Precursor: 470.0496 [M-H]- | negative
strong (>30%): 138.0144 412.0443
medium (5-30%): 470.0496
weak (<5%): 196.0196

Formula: C21H17F4NO3S2
Smiles: Cc1cc(SCc2sc(-c3ccc(C(F)(F)F)c(F)c3)nc2C)ccc1OCC(=O)O
Instrument: Orbitrap ID-X
Collision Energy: NCE 20
